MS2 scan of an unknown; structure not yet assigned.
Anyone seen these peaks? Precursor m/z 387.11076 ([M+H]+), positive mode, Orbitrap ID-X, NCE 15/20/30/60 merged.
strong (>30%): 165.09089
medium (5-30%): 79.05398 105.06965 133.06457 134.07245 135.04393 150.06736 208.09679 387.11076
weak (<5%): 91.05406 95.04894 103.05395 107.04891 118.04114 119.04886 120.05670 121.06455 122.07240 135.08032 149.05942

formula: C20H19ClN2O4
name: 5-(2-chlorophenyl)-N-[2-(3,4-dimethoxyphenyl)ethyl]-1,2-oxazole-3-carboxamide
smiles: COc1ccc(CCNC(=O)c2cc(-c3ccccc3Cl)on2)cc1OC
